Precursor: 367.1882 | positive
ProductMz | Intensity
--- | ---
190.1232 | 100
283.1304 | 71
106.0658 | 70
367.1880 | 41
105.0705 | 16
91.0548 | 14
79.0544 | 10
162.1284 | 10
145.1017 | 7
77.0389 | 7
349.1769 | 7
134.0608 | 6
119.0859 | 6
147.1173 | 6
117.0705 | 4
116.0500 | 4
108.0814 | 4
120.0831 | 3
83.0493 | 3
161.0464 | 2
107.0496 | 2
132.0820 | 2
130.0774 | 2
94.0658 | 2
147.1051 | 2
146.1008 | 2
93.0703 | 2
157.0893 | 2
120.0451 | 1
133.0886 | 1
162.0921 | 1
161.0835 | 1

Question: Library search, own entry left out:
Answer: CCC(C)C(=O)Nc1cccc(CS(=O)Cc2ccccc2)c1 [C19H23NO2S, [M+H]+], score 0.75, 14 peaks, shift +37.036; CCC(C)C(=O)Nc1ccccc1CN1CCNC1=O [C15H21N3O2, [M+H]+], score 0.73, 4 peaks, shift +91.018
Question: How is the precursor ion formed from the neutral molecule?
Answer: [M+H]+
Question: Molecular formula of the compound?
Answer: C19H22N6O2
Question: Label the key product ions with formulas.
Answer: 283.1304 C14H15N6O+; 190.1232 C12H16NO+; 106.0658 C7H8N+; 91.0548 C7H7+; 79.0544 C6H7+
Question: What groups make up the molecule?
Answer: amide; benzene ring; pyrimidine
Question: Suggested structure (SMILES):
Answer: CCC(C)C(=O)Nc1cccc(CNC(=O)c2nc3nccc(C)n3n2)c1
Question: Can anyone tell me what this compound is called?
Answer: 7-methyl-N-{[3-(2-methylbutanamido)phenyl]methyl}-[1,2,4]triazolo[1,5-a]pyrimidine-2-carboxamide
Question: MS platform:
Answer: Bruker timsTOF Pro 2
Question: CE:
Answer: stepped 20/40/60 eV
Question: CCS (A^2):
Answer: 187.3
